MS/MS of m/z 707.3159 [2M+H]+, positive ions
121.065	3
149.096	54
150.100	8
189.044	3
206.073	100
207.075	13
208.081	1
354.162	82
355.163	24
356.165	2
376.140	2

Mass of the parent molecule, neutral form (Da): 353.1540. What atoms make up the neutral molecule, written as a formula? C20H20FN3O2. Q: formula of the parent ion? C40H41F2N6O4+. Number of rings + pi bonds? 12. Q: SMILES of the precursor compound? CCOc1cccc(C(C)NC(=O)c2c[nH]nc2-c2ccccc2F)c1. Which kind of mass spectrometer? Bruker timsTOF Pro 2. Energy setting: 40 eV. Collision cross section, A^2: 253.9.
